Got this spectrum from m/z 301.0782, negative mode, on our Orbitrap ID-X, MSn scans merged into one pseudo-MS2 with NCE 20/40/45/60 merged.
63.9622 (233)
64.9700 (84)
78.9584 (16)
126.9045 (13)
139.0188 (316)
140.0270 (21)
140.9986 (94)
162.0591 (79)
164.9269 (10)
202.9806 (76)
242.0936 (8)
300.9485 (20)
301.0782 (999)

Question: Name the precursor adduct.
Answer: [M-H]-
Question: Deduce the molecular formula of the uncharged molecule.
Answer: C13H19ClN2O2S
Question: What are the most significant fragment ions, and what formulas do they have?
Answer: 202.9806 C7H6ClNO2S-; 162.0591 C6H12NO2S-; 64.9700 HO2S-; 63.9622 O2S-
Question: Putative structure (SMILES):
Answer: Cc1ccc(Cl)cc1NS(=O)(=O)N1CCCCCC1
Question: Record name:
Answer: N-(5-chloro-2-methylphenyl)-1-azepanesulfonamide
